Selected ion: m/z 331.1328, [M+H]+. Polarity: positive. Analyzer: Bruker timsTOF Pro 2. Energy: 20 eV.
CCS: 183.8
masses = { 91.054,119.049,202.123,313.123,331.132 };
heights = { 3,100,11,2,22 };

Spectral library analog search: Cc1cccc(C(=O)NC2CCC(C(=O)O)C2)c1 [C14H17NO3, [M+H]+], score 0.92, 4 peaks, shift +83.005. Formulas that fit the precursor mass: C17H19ClN4O (+2.4 ppm), C9H23ClN6O3S (+4.4 ppm), C12H25ClFN2O3P (-6.1 ppm), C12H21F3N2O3S (+9.2 ppm), C10H18N8O3S (+9.9 ppm); 64 CHNOPSFCl formulas within 10 ppm. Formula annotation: C17H19ClN4O. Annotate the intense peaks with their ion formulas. 202.123 C13H16NO+; 119.049 C8H7O+; 91.054 C7H7+. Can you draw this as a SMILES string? Cc1ccc(C(=O)N2CCC(Nc3ncc(Cl)cn3)CC2)cc1.
